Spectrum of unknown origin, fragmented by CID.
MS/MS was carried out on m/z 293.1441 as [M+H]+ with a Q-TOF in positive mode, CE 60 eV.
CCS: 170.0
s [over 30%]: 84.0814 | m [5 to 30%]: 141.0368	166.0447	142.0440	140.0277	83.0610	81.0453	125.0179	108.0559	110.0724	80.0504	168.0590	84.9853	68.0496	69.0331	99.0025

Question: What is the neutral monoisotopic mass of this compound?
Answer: 292.1358
Question: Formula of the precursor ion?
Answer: C14H21N4OS+
Question: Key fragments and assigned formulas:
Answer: 166.0447 C7H8N3S+, 142.0440 C5H8N3S+, 140.0277 C5H6N3S+, 125.0179 C5H5N2S+, 84.0814 C5H10N+
Question: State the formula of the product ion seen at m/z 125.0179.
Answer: C5H5N2S+
Question: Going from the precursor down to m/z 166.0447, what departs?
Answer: C7H13NO
Question: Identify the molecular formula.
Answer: C14H20N4OS
Question: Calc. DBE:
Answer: 7
Question: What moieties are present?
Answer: amide; thioether
Question: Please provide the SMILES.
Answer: CC(Sc1nnc(C2CC2)n1C1CC1)C(=O)NC1CC1
